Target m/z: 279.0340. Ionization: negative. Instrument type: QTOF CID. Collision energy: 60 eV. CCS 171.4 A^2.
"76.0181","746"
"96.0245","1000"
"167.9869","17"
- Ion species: [M-H]-
- Formula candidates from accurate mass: C8H15F3O3S2 (-0.7 ppm), C13H10ClFN2O2 (-0.7 ppm), C9H12O10 (-6.3 ppm), C8H12F4O4S (+7.3 ppm); 50 CHNOPSFCl formulas within 10 ppm
- Formula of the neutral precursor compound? C13H10ClFN2O2
- Best-matching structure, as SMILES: c1cncc(F)c1C(=O)Nc1ccc(Cl)c(OC)c1
